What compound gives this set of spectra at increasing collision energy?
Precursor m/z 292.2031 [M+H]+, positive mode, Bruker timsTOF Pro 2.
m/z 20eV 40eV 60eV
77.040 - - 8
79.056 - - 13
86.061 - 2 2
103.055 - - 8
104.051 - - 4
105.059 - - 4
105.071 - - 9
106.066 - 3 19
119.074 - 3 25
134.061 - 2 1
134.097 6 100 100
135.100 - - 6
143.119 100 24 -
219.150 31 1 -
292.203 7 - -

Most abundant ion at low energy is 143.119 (C7H15N2O+); at high energy it is 134.097 (C9H12N+).
1. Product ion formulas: 219.150 C13H19N2O+, 143.119 C7H15N2O+, 134.097 C9H12N+, 119.074 C8H9N+, 106.066 C7H8N+, 79.056 C6H7+
2. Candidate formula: C16H25N3O2
3. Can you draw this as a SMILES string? CCNC(=O)CN(CC)CC(=O)Nc1cccc(CC)c1
